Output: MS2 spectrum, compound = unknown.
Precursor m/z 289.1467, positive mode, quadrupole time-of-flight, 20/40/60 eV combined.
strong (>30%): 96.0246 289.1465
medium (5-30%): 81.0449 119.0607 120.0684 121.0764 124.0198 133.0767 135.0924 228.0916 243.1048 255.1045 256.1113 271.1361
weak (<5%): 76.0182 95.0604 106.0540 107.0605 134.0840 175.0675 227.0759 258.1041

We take [M+H]+, so the intact neutral weighs 289.1467 - 1.0073 = 288.1394 Da.
Candidates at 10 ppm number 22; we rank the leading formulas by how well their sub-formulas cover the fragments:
C15H17FN4O +2.7 ppm, 70%
C12H18F2N4O2 -1.2 ppm, 53%
C13H22FN2O2P -3.0 ppm, 52%
Top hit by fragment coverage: C15H17FN4O [+2.7 ppm, RDBE 9]
Breaking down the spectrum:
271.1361 C15H16FN4+, loss of water (H2O)
255.1045 C14H12FN4+, loss of CH6O
243.1048 C13H12FN4+, loss of C2H6O
124.0198 C6H3FNO+, loss of C9H15N3
121.0764 C7H9N2+, loss of C8H9FN2O
119.0607 C7H7N2+, loss of C8H11FN2O
96.0246 C5H3FN+, loss of C10H15N3O
Structural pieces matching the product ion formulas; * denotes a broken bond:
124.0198 *C(=O)c1ccc(F)cn1
121.0764 *C1CCn2ccnc2C1
119.0607 *C1CCn2ccnc2C1
96.0246 *c1ccc(F)cn1
The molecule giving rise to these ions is CN(CC1CCn2ccnc2C1)C(=O)c1ccc(F)cn1 (C15H17FN4O).
